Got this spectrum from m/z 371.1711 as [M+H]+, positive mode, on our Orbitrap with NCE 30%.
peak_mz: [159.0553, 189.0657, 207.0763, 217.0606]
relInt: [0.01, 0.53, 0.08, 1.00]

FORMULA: C19H22N4O4
GROUPS: amide; methoxy; benzene ring; piperazine; pyrimidine
SMILES: COc1ccc2c(=O)n(CC(=O)N3CCN(C(=O)C4CC4)CC3)cnc2c1
NAME: 3-[2-(4-cyclopropanecarbonylpiperazin-1-yl)-2-oxoethyl]-7-methoxy-3,4-dihydroquinazolin-4-one
